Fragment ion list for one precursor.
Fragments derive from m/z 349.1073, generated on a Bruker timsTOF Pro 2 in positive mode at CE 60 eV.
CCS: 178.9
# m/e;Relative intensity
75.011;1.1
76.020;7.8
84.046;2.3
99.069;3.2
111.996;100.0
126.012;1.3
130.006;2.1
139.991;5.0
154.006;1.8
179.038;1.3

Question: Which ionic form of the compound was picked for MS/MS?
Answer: [M+H]+
Question: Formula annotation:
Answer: C16H17ClN4O3
Question: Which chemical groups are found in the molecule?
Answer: amide; pyridine; morpholine; aryl chloride
Question: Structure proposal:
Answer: CC1OCCN(C(=O)c2ccc(Cl)cn2)C1c1nc(C2CC2)no1
